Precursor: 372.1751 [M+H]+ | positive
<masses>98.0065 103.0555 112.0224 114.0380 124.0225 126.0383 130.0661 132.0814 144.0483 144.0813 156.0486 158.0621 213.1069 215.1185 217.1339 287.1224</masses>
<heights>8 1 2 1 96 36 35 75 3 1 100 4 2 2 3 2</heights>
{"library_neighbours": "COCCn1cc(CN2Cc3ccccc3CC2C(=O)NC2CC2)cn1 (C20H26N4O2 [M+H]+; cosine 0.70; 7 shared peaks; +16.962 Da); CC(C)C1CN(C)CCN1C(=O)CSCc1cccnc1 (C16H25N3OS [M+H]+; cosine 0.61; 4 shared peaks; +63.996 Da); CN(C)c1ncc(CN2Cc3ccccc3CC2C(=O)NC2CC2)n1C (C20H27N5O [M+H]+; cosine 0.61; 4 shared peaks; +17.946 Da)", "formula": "C20H25N3O2S", "precursor_ion": "C20H26N3O2S+", "fragments": "156.0486 C7H10NOS+; 132.0814 C9H10N+; 130.0661 C9H8N+; 126.0383 C6H8NS+; 124.0225 C6H6NS+", "smiles": "COCCc1ncc(CN2Cc3ccccc3CC2C(=O)NC2CC2)s1", "instrument": "Bruker timsTOF Pro 2", "collision_energy": "40 eV", "ccs": "190.0"}
